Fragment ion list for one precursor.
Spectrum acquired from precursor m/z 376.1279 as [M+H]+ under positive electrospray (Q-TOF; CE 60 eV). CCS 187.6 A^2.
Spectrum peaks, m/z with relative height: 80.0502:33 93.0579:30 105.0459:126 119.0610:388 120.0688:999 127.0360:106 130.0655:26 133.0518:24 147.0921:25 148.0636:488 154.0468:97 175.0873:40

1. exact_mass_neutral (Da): 375.1195
2. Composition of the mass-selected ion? C19H17F3N3O2+
3. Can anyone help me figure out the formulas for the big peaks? 154.0468 C8H6F2N+, 148.0636 C8H8N2O+, 120.0688 C7H8N2+
4. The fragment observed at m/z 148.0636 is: C8H8N2O+
5. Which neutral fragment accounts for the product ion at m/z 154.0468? C11H11FN2O2
6. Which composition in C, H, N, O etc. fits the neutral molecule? C19H16F3N3O2
7. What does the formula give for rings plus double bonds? 12
8. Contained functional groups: lactam, aniline nitrogen, benzene ring, trifluoromethyl
9. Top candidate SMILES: O=C1Cc2cc(NC3CCN(c4ccccc4C(F)(F)F)C3=O)ccc2N1
